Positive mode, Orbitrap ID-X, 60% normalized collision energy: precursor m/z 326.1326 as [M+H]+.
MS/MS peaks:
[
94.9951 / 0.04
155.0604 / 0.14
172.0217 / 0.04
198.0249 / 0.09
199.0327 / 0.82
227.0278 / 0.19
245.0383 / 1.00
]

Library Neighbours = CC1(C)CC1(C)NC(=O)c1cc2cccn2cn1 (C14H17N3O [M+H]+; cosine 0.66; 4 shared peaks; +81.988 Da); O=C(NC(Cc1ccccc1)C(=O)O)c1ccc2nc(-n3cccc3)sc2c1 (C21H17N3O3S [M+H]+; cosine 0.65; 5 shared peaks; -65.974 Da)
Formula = C18H19N3OS
Smiles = CC1CCCN(C(=O)c2nc3ccccn3c2-c2ccsc2)C1
Name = 3-METHYL-1-[3-(THIOPHEN-3-YL)IMIDAZO[1,2-A]PYRIDINE-2-CARBONYL]PIPERIDINE
